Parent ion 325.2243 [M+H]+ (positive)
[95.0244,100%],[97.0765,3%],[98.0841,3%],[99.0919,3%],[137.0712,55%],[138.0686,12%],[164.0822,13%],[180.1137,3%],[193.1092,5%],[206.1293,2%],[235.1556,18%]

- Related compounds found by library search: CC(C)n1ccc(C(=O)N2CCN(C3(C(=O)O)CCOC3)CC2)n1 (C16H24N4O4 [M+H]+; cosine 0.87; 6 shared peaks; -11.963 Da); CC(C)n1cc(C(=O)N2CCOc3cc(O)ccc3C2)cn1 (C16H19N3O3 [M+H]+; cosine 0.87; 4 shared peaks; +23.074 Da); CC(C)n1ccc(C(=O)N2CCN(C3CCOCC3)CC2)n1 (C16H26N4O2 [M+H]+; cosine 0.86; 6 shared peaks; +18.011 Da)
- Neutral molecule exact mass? 324.2161
- Formulas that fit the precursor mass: C16H28N4O3 (+2.7 ppm), C11H29ClN8O (+5.4 ppm), C10H29N8O2P (+5.9 ppm), C15H32O7 (+6.8 ppm), C11H26F2N8O (-8.5 ppm); 16 CHNOPSFCl formulas within 10 ppm
- What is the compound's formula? C16H28N4O3
- Can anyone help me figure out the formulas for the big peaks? 235.1556 C12H19N4O+; 193.1092 C9H13N4O+; 180.1137 C9H14N3O+; 164.0822 C8H10N3O+; 137.0712 C7H9N2O+; 95.0244 C4H3N2O+
- State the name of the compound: 1-(1,3-dimethoxypropan-2-yl)-4-[1-(propan-2-yl)-1H-pyrazole-5-carbonyl]piperazine
- Which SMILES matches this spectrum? COCC(COC)N1CCN(C(=O)c2ccnn2C(C)C)CC1
- Instrument: Bruker timsTOF Pro 2
- Energy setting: 40 eV
- Collision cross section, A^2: 181.6
